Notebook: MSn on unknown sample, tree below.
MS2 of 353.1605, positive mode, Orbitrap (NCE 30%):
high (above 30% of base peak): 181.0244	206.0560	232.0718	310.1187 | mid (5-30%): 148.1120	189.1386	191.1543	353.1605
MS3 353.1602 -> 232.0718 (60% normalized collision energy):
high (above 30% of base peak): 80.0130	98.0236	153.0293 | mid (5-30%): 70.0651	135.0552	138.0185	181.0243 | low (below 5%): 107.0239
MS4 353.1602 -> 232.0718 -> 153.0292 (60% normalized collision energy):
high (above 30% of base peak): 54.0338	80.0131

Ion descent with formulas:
C19H21N4O3+ -(C8H11N)-> C11H10N3O3+
Q: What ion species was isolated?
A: [M+H]+
Q: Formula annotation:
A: C19H20N4O3
Q: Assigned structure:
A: c1ccc(N2CCN(C(=O)c3ccc4oc(=O)[nH]c4n3)CC2)c(C)c1C
